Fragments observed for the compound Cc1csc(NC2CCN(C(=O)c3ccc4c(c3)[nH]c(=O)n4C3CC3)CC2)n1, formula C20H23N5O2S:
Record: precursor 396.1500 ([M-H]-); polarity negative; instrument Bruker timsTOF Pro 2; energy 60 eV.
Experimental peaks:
112.009 [100] <C4H4N2S->; 116.039 [67] <C7H4N2->; 144.032 [10]; 173.074 [52] <C10H9N2O->; 185.074 [51]; 200.044 [55]; 200.048 [22]; 213.065 [32] <C12H9N2O2->; 228.080 [11] <C12H10N3O2->; 241.087 [53]; 254.089 [37]
Ion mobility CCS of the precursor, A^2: 212.8
